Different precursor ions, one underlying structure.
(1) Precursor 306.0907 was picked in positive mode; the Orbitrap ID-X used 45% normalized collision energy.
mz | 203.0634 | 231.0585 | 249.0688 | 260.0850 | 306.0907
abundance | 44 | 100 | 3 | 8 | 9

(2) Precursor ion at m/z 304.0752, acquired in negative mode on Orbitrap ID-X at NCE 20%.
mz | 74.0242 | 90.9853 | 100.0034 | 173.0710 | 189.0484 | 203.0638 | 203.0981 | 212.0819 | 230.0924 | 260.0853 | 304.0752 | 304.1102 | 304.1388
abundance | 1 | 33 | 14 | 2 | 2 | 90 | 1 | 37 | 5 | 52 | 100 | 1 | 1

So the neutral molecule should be 305.0834 from 306.0907 as [M+H]+; 305.0825 from 304.0752 as [M-H]-.
So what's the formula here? C14H15N3O3S
Which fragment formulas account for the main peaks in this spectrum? from the [M-H]- precursor, 260.0853 C13H14N3OS-; 203.0638 C11H11N2S-; 100.0034 C3H2NO3-
Candidate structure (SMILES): Nc1c(C(=O)NCC(=O)O)sc2nc3c(cc12)CCCC3
